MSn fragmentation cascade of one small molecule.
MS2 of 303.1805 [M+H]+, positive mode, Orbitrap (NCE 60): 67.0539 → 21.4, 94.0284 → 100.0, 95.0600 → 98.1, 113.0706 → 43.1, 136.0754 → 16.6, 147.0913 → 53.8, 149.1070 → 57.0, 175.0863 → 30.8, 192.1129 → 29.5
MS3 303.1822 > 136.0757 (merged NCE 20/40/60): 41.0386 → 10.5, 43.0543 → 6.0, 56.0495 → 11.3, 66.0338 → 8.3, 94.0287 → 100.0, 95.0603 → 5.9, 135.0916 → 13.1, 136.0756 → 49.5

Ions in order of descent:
C16H23N4O2+ -(C8H13N3O)-> C8H10NO+
1. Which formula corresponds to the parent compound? C16H22N4O2
2. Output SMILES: Cc1cc(C2CCCN(C(=O)NCCc3ccco3)C2)n[nH]1
